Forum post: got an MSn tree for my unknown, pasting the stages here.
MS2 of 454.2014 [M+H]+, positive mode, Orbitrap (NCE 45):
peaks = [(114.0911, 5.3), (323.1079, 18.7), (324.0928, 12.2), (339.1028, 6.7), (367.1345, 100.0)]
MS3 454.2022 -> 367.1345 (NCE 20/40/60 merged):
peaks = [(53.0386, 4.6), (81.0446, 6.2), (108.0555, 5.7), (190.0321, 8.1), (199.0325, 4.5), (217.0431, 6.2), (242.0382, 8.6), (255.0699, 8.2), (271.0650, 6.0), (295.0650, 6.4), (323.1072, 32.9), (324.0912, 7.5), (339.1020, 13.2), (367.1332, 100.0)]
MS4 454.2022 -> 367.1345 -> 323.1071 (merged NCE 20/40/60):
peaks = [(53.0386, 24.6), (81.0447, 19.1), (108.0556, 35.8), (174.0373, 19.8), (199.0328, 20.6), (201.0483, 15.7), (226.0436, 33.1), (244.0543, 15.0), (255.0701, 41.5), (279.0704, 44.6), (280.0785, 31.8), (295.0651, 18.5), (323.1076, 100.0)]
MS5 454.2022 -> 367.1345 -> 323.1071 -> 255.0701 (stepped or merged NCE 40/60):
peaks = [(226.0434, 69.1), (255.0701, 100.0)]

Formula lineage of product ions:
C22H28N7O2S+ -(C4H9NO)-> C18H19N6OS+ -(C2H4O)-> C16H15N6S+ -(C3H4N2)-> C13H11N4S+
Based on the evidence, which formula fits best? C22H27N7O2S
Report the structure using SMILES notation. O=C1c2cc(-c3ccnc(Nc4ccnn4C)n3)sc2C(C)(C)N1CCN1CCOCC1
